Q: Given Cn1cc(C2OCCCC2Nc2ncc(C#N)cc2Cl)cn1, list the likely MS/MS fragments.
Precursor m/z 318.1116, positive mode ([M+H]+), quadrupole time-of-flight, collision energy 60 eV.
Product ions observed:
mz <- c(68.049, 77.038, 80.049, 82.065, 83.060, 94.065, 95.060, 109.040, 109.076, 118.039, 121.076, 123.055, 136.991, 137.071, 154.017, 166.018)
intensity <- c(3, 3, 4, 5, 6, 3, 100, 5, 17, 3, 3, 4, 6, 7, 3, 3)
label <- c("C4H6N+", NA, "C5H6N+", "C5H8N+", "C4H7N2+", NA, "C5H7N2+", "C5H5N2O+", "C6H9N2+", "C6H4N3+", "C7H9N2+", "C6H7N2O+", "C6H2ClN2+", "C7H9N2O+", "C6H5ClN3+", "C7H5ClN3+")
